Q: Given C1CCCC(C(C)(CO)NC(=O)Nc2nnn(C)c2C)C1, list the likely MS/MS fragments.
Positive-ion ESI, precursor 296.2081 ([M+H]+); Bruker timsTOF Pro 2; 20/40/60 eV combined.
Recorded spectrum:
+++ (>30%):
139.062	156.089
++ (5-30%):
81.070	85.076	111.056
+ (<5%):
83.061	113.083	123.117	158.154	296.208
